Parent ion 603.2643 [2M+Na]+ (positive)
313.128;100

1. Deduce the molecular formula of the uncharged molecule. C14H18N4O3
2. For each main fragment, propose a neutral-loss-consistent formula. 313.128 C14H18N4NaO3+
3. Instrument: Bruker timsTOF Pro 2
4. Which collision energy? 20 eV
5. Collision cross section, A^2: 248.9
